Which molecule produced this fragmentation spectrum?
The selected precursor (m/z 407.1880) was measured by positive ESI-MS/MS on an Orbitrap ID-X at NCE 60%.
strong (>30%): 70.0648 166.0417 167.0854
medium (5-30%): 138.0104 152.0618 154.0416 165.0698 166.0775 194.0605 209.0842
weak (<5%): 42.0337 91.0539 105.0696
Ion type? [M+H]+. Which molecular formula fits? C25H27ClN2O. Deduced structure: C(C(O)C(c1ccccc1)c1ccccc1)N1CCN(c2cccc(Cl)c2)CC1.
